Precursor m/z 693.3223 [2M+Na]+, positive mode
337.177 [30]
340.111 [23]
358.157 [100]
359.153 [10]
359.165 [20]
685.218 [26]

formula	C17H25N3O2S
instrument	Bruker timsTOF Pro 2
collision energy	20 eV
ccs	236.4
